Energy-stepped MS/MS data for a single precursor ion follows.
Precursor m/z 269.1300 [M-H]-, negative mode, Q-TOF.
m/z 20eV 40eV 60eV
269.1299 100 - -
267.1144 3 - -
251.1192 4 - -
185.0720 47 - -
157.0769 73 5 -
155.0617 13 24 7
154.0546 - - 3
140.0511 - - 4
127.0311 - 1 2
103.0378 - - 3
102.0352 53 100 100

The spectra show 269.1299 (C16H17N2O2-) as the strongest signal at low energy, with 102.0352 (C7H4N-) taking its place at high energy.
Question: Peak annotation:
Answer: 185.0720 C11H9N2O-; 157.0769 C10H9N2-; 155.0617 C10H7N2-; 102.0352 C7H4N-
Question: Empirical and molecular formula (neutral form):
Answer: C16H18N2O2
Question: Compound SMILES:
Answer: N#Cc1cccc(C2(NC(=O)C(O)C3CCC3)CC2)c1
